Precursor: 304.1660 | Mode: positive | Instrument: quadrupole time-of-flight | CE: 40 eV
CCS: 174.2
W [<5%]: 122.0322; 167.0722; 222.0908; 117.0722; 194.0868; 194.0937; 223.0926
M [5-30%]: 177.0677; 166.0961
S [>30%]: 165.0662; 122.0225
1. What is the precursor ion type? [M+H]+
2. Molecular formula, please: C16H21N3O3
3. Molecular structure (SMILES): O=C1CN(C(=O)c2ccnc(OC3CCCCC3)c2)CCN1
